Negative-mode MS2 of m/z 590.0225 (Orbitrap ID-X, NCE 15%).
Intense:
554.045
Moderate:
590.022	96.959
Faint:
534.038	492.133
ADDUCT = [M+Cl]-
FORMULA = C22H17Cl2F6N3O3
FRAGMENTS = 554.045 C22H16Cl2F6N3O3-
CLASS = Benzoic acids and derivatives
NAME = Fluralaner
SMILES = Cc1cc(C2=NOC(c3cc(Cl)cc(Cl)c3)(C(F)(F)F)C2)ccc1C(=O)NCC(=O)NCC(F)(F)F
